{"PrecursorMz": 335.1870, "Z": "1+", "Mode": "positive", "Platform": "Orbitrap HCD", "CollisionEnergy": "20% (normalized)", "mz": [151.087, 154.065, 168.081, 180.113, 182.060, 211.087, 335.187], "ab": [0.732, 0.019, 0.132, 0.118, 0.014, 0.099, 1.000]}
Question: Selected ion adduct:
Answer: [M+H]+
Question: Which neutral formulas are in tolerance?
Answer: C12H24ClFN8 (+0.2 ppm), C14H27ClF4N2 (-0.5 ppm), C20H22N4O (+1.1 ppm), C12H26N6O3S (+3.0 ppm), C10H23FN10S (-4.4 ppm); 16 CHNOPSFCl formulas within 5 ppm
Question: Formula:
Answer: C20H22N4O
Question: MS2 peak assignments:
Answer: 211.087 C13H11N2O+, 180.113 C9H14N3O+, 168.081 C12H10N+, 151.087 C8H11N2O+
Question: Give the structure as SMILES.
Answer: CCn1nc(C)c(C(=O)N2CC=C(c3ccc(C#N)cc3)CC2)c1C
Question: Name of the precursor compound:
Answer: 4-[1-(1-ethyl-3,5-dimethyl-1H-pyrazole-4-carbonyl)-1,2,3,6-tetrahydropyridin-4-yl]benzonitrile
